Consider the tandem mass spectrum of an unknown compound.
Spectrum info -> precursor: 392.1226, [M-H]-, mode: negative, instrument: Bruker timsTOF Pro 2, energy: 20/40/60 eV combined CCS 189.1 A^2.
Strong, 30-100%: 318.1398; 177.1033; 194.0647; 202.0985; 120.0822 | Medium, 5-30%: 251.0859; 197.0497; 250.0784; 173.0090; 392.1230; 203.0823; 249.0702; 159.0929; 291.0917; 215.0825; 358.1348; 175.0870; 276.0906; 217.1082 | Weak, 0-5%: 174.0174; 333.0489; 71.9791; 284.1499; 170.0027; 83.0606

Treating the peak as [M-H]- leaves a neutral of 392.1226 + 1.0073 = 393.1299 Da.
The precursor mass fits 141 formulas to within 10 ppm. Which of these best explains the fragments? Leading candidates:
C9H25ClFN9OS2 +0.7 ppm, 80%
C17H23N5O2S2 +1.4 ppm, 96%
C14H24FN5O3S2 -1.5 ppm, 90%
C16H25ClFN3O3S +2.4 ppm, 88%
Selected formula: C17H23N5O2S2 (error +1.4 ppm, RDBE 9).
Peak-by-peak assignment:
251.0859 C12H15N2O2S-, loss of C5H7N3S
249.0702 C12H13N2O2S-, loss of C5H9N3S
203.0823 C11H11N2O2-, loss of C6H11N3S2
177.1033 C10H13N2O-, loss of C7H9N3OS2
175.0870 C10H11N2O-, loss of C7H11N3OS2
159.0929 C10H11N2-, loss of C7H11N3O2S2
120.0822 C8H10N-, loss of C9H12N4O2S2
The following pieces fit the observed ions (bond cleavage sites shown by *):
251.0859 *SCC(=O)NCC(=O)Nc1c(C)cccc1C
249.0702 *SCC(=O)NCC(=O)Nc1c(C)cccc1C
203.0823 *C(=O)NCC(=O)Nc1c(C)cccc1C
177.1033 *NCC(=O)Nc1c(C)cccc1C
Our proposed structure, Cc1cccc(C)c1NC(=O)CNC(=O)CSc1nnc(NC(C)C)s1, matches the formula C17H23N5O2S2.
